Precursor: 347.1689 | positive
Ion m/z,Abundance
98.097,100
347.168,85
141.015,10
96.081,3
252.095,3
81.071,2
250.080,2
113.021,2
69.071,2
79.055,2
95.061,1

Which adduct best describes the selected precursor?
[M+H]+
Neutral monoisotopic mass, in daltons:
346.1605
Top-ranked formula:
C18H20F2N4O
Structure, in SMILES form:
O=C(c1cccc(F)c1F)N(Cc1cncnc1)C1CCCNCC1
Which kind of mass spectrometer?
Bruker timsTOF Pro 2
Energy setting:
stepped 20/40/60 eV
CCS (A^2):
181.4
